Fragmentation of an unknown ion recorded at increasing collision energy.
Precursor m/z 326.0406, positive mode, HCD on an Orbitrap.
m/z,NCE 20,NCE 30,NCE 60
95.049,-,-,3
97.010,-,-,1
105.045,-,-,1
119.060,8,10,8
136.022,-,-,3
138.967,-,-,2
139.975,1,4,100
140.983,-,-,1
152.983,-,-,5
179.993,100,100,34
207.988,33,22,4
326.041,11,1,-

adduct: [M+H]+
fragments: 179.993 C8H6NS2+
formula: C16H11N3OS2
smiles: c1ccc(-c2noc(Cc3nc(-c4cccs4)cs3)n2)cc1
